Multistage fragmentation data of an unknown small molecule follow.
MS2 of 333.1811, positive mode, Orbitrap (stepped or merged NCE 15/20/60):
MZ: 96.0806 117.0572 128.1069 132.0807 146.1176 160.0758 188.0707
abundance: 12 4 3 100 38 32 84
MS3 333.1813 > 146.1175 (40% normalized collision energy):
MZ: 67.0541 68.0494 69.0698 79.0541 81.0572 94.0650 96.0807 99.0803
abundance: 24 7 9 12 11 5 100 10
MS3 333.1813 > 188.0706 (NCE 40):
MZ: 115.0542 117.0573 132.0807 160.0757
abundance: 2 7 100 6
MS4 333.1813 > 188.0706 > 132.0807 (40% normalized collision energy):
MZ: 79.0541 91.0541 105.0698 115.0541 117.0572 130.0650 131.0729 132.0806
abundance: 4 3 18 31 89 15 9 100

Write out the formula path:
C18H25N2O4+ -(C11H9NO2)-> C7H16NO2+
C18H25N2O4+ -(C7H15NO2)-> C11H10NO2+ -(C2O2)-> C9H10N+
What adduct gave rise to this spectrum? [M+H]+. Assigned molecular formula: C18H24N2O4. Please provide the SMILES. COCC1(O)CCN(C(=O)CN2C(=O)CCc3ccccc32)CC1.
